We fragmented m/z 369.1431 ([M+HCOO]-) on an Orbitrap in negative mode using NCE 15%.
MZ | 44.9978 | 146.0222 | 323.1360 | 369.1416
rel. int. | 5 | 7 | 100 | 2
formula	C17H19F3N2O
precursor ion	C18H20F3N2O3-
smiles	O=C(Nc1ccc(F)c(F)c1F)NC12CC3CC(CC(C3)C1)C2
